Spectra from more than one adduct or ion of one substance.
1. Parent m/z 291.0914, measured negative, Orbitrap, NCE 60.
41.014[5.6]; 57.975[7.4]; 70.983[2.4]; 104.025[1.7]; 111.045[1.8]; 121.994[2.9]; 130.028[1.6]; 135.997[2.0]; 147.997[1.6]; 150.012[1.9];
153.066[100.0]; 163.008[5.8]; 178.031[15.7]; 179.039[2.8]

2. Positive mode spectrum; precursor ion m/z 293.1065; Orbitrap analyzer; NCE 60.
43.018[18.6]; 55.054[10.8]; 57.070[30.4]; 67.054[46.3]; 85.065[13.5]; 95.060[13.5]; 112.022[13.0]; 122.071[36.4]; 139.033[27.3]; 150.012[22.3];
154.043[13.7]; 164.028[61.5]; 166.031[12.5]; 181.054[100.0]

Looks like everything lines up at 292.0987 from 291.0914 as [M-H]-, 292.0992 from 293.1065 as [M+H]+ neutral.
FORMULA	C13H16N4O2S
FRAGMENTS	from the [M+H]+ precursor, 181.054 C7H9N4S+, 164.028 C7H6N3S+, 139.033 C6H7N2S+, 67.054 C5H7+, 57.070 C4H9+
SMILES	n1cc(-c2csc(NC(=O)C3CCOCC3)n2)cn1C
